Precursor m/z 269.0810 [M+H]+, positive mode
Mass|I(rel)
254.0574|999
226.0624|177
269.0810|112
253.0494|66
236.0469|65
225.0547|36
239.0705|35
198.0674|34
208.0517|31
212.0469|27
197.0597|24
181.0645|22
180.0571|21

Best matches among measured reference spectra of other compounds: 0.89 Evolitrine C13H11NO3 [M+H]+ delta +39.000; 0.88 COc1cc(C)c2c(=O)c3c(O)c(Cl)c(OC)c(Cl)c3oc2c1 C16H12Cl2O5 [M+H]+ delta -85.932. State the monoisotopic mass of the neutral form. 268.0736. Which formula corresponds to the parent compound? C16H12O4. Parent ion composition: C16H13O4+. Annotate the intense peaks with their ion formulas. 254.0574 C15H10O4+, 253.0494 C15H9O4+, 236.0469 C15H8O3+, 226.0624 C14H10O3+, 225.0547 C14H9O3+. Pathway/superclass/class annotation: Polyketides; Polycyclic aromatic polyketides; Anthraquinones and anthrones. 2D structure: COc1c(C)c(O)cc2c1C(=O)c1ccccc1C2=O. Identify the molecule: Rubiadin 1-methyl ether. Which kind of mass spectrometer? Orbitrap ID-X. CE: NCE 45%.
